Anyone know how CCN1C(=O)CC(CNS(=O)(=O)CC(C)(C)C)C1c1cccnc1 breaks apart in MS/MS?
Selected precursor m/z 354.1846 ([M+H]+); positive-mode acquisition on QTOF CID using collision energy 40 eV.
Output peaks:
# major, above 30% of base peak
146.060 [C9H8NO+], 191.119 [C11H15N2O+]
# moderate, 5-30%
118.065 [C8H8N+], 120.081 [C8H10N+], 130.065 [C9H8N+], 132.081 [C9H10N+], 175.087 [C10H11N2O+], 189.102 [C11H13N2O+], 203.119 [C12H15N2O+], 220.145 [C12H18N3O+], 354.184 [C17H28N3O3S+]
# minor, below 5%
92.050 [C6H6N+]
